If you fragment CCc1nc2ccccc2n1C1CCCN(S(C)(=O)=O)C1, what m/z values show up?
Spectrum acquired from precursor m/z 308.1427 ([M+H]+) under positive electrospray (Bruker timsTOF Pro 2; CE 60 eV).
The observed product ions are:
m/z	Intensität	Zuordnung
68.050	0.03	C4H6N+
78.986	0.03	CH3O2S+
82.066	0.09	C5H8N+
83.073	0.06	C5H9N+
84.082	1.00	C5H10N+
108.012	0.03	C2H6NO2S+
119.061	0.02	C7H7N2+
131.060	0.02	C8H7N2+
132.069	0.11	C8H8N2+
147.092	0.07	C9H11N2+
Collision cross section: 170.3
